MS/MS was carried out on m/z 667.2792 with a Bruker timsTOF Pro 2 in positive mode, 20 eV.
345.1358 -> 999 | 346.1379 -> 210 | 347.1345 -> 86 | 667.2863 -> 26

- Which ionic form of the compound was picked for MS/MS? [2M+Na]+
- Provide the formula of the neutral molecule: C15H22N4O2S
